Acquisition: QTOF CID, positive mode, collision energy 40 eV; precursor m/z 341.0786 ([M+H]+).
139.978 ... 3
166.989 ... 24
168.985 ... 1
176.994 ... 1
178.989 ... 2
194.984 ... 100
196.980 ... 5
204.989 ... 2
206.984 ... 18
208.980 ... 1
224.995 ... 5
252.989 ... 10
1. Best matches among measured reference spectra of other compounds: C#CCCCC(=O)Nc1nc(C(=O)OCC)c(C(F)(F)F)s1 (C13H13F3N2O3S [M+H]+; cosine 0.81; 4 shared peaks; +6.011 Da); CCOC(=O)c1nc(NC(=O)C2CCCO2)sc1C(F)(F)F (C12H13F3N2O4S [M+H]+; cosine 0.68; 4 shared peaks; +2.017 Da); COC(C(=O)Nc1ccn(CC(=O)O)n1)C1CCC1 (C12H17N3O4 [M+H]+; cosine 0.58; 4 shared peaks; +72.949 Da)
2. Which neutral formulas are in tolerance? C12H15F3N2O4S (+2.5 ppm), C9H14ClFN6O5 (+4.4 ppm), C11H17FN2O7S (-8.0 ppm); 117 CHNOPSFCl formulas within 10 ppm
3. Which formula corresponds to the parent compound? C12H15F3N2O4S
4. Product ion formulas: 252.989 C7H4F3N2O3S+, 224.995 C6H4F3N2O2S+, 206.984 C6H2F3N2OS+, 194.984 C5H2F3N2OS+
5. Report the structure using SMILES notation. CCOC(=O)c1nc(NC(=O)COC(C)C)sc1C(F)(F)F
